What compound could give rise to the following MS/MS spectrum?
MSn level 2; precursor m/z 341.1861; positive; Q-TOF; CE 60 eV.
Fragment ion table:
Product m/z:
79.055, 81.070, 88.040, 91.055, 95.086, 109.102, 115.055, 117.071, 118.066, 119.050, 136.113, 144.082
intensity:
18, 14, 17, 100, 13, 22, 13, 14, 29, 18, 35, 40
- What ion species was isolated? [M+H]+
- Chemical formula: C20H24N2O3
- Assigned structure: Cc1ccc(-c2cc(CN3C(C(=O)O)CC4CCCCC43)on2)cc1
- What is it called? 1-{[3-(4-methylphenyl)-1,2-oxazol-5-yl]methyl}-octahydro-1H-indole-2-carboxylic acid
